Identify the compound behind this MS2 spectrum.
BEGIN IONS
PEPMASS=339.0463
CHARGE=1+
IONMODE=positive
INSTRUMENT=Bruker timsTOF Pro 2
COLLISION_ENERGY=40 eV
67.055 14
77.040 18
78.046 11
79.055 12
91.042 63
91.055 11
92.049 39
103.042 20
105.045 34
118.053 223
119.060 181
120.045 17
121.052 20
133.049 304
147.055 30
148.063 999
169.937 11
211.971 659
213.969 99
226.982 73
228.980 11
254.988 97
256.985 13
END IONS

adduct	[M+H]+
fragments	254.988 C8H8BrN4O+
formula	C13H15BrN4O2
groups	alcohol, methoxy, benzene ring, aryl bromide
smiles	COc1ccc(Br)c(-c2nnn(CC3(O)CCC3)n2)c1
